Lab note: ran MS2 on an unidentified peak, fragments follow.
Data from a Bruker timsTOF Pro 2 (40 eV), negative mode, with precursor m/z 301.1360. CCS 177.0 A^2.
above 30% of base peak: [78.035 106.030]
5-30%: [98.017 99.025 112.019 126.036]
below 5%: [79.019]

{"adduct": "[M-H]-", "formula": "C17H19FN2O2", "smiles": "CCc1ccc(C(C)NC(=O)Cn2cc(F)ccc2=O)cc1", "name": "N-[1-(4-ethylphenyl)ethyl]-2-(5-fluoro-2-oxo-1,2-dihydropyridin-1-yl)acetamide"}
